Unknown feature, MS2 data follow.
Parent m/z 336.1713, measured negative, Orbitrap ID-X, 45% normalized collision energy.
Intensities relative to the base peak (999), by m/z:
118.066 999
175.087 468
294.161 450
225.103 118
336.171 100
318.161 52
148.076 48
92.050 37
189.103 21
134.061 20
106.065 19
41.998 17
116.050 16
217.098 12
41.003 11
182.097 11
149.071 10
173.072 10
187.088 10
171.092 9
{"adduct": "[M-H]-", "formula": "C20H23N3O2", "groups": "amide; aniline nitrogen; benzene ring; piperazine", "smiles": "c1ccccc1N1CCN(C(=O)c2ccc(C)c(NC(C)=O)c2)CC1"}
